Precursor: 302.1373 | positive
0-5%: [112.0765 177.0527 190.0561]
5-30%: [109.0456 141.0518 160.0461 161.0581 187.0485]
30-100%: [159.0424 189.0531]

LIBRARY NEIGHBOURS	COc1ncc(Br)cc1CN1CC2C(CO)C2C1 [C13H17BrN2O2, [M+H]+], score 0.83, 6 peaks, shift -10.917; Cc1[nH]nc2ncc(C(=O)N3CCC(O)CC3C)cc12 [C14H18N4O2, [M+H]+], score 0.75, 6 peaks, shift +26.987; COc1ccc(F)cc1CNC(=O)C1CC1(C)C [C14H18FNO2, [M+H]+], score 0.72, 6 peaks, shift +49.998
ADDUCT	[M+H]+
CANDIDATE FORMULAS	C12H20ClN5O2 (-1.8 ppm), C15H18F3NO2 (+3.5 ppm), C10H19ClF3N5 (+6.4 ppm); 33 CHNOPSFCl formulas within 10 ppm
FORMULA	C15H18F3NO2
FRAGMENTS	189.0531 C9H8F3O+, 161.0581 C8H8F3+, 159.0424 C8H6F3+
RDBE	6
SMILES	Cc1cc(C(F)(F)F)ccc1OCC(=O)NCC1CCC1
INSTRUMENT	Bruker timsTOF Pro 2
COLLISION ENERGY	40 eV
CCS	175.8
